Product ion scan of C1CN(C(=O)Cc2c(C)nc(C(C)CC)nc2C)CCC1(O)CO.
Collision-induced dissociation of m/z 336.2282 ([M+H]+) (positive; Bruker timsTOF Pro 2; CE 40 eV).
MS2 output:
336.2293 [100] C18H30N3O3+ | 318.2180 [13] C18H28N3O2+ | 306.1815 [2] C16H24N3O3+ | 223.1443 [3] | 207.1492 [2] C12H19N2O+ | 205.1340 [85] C12H17N2O+ | 179.1545 [7] C11H19N2+ | 177.1395 [74] C11H17N2+ | 176.0951 [2] C10H12N2O+ | 163.1236 [6] C10H15N2+ | 150.1155 [12] C9H14N2+ | 149.1081 [12] C9H13N2+ | 148.0997 [2] C9H12N2+ | 121.0766 [3] C7H9N2+ | 114.0917 [5] C6H12NO+ | 96.0811 [8] C6H10N+ | 94.0657 [2] C6H8N+.
CCS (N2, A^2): 190.8
